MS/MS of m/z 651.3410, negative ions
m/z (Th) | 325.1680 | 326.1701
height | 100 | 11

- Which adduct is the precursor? [2M-H]-
- Composition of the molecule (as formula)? C18H22N4O2
- What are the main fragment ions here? 325.1680 C18H21N4O2-
- Instrument: Bruker timsTOF Pro 2
- CE: 20 eV
- Collision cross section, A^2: 258.1
